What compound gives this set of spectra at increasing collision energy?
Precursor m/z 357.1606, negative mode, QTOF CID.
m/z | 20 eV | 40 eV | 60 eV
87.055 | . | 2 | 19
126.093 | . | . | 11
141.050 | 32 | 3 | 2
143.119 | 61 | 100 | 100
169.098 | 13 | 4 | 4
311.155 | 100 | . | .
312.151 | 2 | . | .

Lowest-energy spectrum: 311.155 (C14H23N4O2S-) on top. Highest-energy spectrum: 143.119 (C7H15N2O-) on top.
{"adduct": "[M+HCOO]-", "formula": "C14H24N4O2S", "smiles": "Cc1nc(C(C)NC(=O)NC(C)C(=O)NC(C)(C)C)cs1", "name": "N-tert-butyl-2-({[1-(2-methyl-1,3-thiazol-4-yl)ethyl]carbamoyl}amino)propanamide"}
